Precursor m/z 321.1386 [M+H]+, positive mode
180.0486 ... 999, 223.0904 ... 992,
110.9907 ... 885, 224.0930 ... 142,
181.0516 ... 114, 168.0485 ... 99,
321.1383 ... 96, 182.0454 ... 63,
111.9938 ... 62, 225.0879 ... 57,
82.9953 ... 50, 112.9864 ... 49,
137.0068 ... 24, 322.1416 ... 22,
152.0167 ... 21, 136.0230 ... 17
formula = C15H20N4O2S
fragments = 223.0904 C11H15N2OS+; 180.0486 C9H10NOS+; 168.0485 C8H10NOS+; 110.9907 C5H3OS+; 82.9953 C4H3S+
smiles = CCc1nnc(CN2CCCN(C(=O)c3ccsc3)CC2)o1
instrument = Bruker timsTOF Pro 2
collision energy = stepped 20/40/60 eV
ccs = 172.7
